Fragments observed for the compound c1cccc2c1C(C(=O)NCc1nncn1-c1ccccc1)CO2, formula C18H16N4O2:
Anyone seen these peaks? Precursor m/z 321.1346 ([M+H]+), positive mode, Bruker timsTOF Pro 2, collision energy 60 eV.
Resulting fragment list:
77.0397:30[C6H5+] 91.0549:93[C7H7+] 92.0500:2 104.0500:13[C7H6N+] 117.0582:2[C8H7N+] 119.0496:9[C8H7O+] 119.0611:7 131.0612:16 146.0718:100[C8H8N3+] 158.0716:5[C9H8N3+]
Ion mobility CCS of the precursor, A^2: 172.9
